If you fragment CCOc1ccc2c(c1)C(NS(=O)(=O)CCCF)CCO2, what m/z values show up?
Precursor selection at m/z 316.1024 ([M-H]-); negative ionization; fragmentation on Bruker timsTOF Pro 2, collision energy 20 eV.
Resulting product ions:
mass;Int.;Annotation
90.9862;64;C2H3O2S-
105.0017;103;C3H5O2S-
107.0173;43;C3H7O2S-
120.0125;163;C3H6NO2S-
125.0080;57;C3H6FO2S-
164.0720;121;C9H10NO2-
175.0644;21;C10H9NO2-
190.0880;24;
203.0955;68;
204.1029;83;
232.1340;64;
239.0259;28;C10H9NO4S-
255.0568;97;C11H13NO4S-
256.0645;711;C11H14NO4S-
259.0320;229;C10H10FNO4S-
268.0651;427;C12H14NO4S-
288.0710;919;C12H15FNO4S-
296.0962;999;C14H18NO4S-
316.1018;763;C14H19FNO4S-
